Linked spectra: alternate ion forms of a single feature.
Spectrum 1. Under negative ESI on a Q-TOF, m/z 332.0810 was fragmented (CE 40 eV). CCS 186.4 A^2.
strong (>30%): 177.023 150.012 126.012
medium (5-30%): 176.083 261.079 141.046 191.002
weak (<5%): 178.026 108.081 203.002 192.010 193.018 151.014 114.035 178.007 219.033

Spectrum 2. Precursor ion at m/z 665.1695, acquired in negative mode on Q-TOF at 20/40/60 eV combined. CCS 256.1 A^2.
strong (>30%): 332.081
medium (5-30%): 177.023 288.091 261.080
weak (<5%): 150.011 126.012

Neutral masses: 333.0883 from 332.0810 as [M-H]-; 333.0884 from 665.1695 as [2M-H]-.
{"formula": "C16H16ClN3O3", "fragments": "from the [2M-H]- precursor, 332.081 C16H15ClN3O3-; 288.091 C15H15ClN3O-; 177.023 C9H6ClN2-", "smiles": "N(C(=O)c1cnn(-c2cccc(Cl)c2)c1)C(C)(C(=O)O)C1CC1"}
